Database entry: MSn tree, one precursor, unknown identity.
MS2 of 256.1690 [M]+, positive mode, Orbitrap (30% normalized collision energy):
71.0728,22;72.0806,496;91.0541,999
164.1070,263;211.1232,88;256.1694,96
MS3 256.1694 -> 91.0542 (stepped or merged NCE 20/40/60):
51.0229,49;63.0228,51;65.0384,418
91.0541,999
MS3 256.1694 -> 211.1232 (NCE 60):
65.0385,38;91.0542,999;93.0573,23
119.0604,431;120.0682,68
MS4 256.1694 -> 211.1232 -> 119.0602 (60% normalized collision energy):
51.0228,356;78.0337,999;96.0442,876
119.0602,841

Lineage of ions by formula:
C17H22NO+ -(C10H15NO)-> C7H7+
formula	C17H22NO+
class	Phenylmethylamines
smiles	C[N+](C)(CCOc1ccccc1)Cc1ccccc1
name	Bephenium
